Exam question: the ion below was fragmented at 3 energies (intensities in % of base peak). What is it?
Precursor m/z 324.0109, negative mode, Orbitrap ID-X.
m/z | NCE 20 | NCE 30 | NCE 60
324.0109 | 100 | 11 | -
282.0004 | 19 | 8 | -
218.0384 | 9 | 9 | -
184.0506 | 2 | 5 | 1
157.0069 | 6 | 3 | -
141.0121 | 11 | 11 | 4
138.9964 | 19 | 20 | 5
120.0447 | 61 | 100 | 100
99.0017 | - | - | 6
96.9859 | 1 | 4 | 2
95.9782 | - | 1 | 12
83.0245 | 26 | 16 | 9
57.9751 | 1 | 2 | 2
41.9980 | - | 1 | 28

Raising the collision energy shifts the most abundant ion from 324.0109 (C12H10N3O4S2-) to 120.0447 (C7H6NO-).
- Give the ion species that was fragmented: [M-H]-
- Label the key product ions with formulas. 282.0004 C10H8N3O3S2-; 141.0121 C5H5N2OS-; 138.9964 C5H3N2OS-; 120.0447 C7H6NO-; 95.9782 C3N2S-; 41.9980 CNO-
- Which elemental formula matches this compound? C12H11N3O4S2
- Enter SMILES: CC(=O)Nc1ncc(S(=O)(=O)NC(=O)c2ccccc2)s1
